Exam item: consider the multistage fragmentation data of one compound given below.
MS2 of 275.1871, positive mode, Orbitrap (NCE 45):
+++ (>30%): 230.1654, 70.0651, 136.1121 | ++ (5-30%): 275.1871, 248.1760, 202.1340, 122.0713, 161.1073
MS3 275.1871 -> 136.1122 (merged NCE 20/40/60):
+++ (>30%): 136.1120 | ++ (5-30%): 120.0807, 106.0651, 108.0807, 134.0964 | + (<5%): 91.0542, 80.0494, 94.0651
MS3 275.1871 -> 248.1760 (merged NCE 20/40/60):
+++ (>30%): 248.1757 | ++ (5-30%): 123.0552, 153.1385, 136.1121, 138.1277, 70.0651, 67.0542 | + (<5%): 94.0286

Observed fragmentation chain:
C15H23N4O+ -(C6H9N3O)-> C9H14N+
C15H23N4O+ -(CHN)-> C14H22N3O+
Question: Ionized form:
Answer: [M+H]+
Question: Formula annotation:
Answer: C15H22N4O
Question: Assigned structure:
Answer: NC(=O)c1cc(N2CCC(C3CCCN3)CC2)ccn1
